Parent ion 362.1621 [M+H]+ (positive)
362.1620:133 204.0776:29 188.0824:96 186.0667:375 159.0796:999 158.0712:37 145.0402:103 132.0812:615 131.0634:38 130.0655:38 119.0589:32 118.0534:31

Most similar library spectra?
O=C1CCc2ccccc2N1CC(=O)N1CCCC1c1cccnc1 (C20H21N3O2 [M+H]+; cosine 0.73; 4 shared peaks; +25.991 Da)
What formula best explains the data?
C20H19N5O2
Calculated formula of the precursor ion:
C20H20N5O2+
What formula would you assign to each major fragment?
186.0667 C10H8N3O+; 145.0402 C8H5N2O+; 132.0812 C9H10N+
RDB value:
14
Please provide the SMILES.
Cc1c(C(=O)N2CCc3ccccc3C2C(N)=O)cnn1-c1ccncc1
Instrument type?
Bruker timsTOF Pro 2
Energy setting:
40 eV
CCS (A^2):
195.2
